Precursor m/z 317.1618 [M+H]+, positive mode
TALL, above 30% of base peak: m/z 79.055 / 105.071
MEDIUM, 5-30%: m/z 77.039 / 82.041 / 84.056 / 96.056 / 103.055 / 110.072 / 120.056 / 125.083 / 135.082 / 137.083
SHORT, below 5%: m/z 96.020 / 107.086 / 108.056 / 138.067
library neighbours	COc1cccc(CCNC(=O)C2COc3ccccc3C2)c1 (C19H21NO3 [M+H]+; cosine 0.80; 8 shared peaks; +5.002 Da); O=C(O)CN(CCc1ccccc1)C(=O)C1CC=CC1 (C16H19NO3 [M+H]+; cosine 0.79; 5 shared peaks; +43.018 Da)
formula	C16H20N4O3
fragments	105.071 C8H9+; 103.055 C8H7+; 79.055 C6H7+
diagnostic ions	77.039 = phenyl
rdbe	9
smiles	COc1ccc(C)cc1CC(=O)NC1CCOC1c1ncn[nH]1
instrument	Bruker timsTOF Pro 2
collision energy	60 eV
